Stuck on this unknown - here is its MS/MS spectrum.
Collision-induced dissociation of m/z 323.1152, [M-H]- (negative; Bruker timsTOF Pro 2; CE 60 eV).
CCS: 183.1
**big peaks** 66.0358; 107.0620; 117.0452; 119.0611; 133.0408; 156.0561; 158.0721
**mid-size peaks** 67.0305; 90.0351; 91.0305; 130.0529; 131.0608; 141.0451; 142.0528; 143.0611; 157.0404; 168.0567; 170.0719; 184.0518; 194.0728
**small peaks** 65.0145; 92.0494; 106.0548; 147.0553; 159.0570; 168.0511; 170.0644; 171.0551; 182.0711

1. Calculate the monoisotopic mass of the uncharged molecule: 324.1222
2. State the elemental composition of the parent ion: C17H15N4O3-
3. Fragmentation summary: 184.0518 C10H6N3O-, 158.0721 C9H8N3-, 157.0404 C9H5N2O-, 156.0561 C9H6N3-, 119.0611 C7H7N2-, 117.0452 C7H5N2-, 107.0620 C6H7N2-, 66.0358 C4H4N-
4. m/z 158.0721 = C9H8N3-
5. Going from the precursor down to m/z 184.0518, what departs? C7H9NO2
6. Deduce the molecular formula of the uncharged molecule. C17H16N4O3
7. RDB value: 12
8. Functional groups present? carboxylic acid, amide, benzene ring, pyrazole
9. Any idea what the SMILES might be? c1cc(C(=O)O)nn1-c1cccc(NC(=O)CCn2cccc2)c1
